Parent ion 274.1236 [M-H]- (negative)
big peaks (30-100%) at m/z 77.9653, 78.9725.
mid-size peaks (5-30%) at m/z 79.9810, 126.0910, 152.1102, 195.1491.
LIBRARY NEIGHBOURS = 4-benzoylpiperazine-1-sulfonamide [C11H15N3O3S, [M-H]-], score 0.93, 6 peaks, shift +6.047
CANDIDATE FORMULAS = C11H18F5NO (+0.1 ppm), C11H21N3O3S (+1.9 ppm), C8H20ClF2N5O (-5.7 ppm); 18 CHNOPSFCl formulas within 10 ppm
FORMULA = C11H21N3O3S
RDBE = 3
SMILES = CC(C)(C(=O)N1CCN(S(N)(=O)=O)CC1)C1CC1
INSTRUMENT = Bruker timsTOF Pro 2
COLLISION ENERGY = 40 eV
CCS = 172.0
